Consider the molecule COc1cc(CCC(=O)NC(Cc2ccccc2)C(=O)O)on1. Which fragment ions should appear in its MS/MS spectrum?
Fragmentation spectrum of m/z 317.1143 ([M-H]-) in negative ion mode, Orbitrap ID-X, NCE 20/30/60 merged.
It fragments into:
66.0342 / 6 (C4H4N-) | 72.0083 / 9 (C2H2NO2-) | 94.0290 / 6 (C5H4NO-) | 110.0238 / 18 (C5H4NO2-) | 147.0439 / 20 (C9H7O2-)
164.0703 / 100 (C9H10NO2-) | 273.1226 / 8 (C15H17N2O3-) | 317.1120 / 39 (C16H17N2O5-)
